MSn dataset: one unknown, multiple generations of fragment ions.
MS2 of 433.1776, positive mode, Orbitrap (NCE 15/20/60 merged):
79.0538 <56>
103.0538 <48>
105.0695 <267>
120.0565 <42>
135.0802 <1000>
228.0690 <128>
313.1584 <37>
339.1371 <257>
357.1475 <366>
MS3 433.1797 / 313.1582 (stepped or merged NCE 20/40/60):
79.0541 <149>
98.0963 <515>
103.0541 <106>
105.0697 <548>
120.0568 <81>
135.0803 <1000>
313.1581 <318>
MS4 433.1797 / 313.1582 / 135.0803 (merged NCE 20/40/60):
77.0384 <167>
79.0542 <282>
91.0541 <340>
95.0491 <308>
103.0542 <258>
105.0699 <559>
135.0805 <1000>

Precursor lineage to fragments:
C22H29N2O5S+, minus C7H4O2 gives C15H25N2O3S+, minus C6H14N2O2S gives C9H11O+
ADDUCT	[M+H]+
FORMULA	C22H28N2O5S
SMILES	COc1ccc(CCS(=O)(=O)NCC2CCN(C(=O)Oc3ccccc3)CC2)cc1
